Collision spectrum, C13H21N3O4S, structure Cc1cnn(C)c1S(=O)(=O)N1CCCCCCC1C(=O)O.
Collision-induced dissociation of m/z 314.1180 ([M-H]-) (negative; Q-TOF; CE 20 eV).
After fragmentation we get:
95.0620,10 [C5H7N2-]  159.0231,100 [C5H7N2O2S-]  270.1291,54 [C12H20N3O2S-]  314.1190,99 [C13H20N3O4S-]
